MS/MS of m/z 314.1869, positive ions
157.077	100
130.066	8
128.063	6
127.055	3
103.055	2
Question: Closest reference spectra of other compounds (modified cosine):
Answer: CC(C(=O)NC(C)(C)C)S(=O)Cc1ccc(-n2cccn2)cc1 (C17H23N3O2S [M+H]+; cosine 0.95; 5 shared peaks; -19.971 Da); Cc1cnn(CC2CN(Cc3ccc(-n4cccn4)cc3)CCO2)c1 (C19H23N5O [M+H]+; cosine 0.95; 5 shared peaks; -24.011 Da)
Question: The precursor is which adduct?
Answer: [M+H]+
Question: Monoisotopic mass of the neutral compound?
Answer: 313.1790
Question: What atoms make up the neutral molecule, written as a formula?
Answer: C18H23N3O2
Question: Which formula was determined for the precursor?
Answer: C18H24N3O2+
Question: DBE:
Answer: 9
Question: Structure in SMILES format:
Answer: c1cnn(-c2ccc(CN3CCOC4(CCCOC4)C3)cc2)c1
Question: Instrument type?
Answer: Bruker timsTOF Pro 2
Question: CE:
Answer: 40 eV
Question: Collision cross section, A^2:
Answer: 177.7
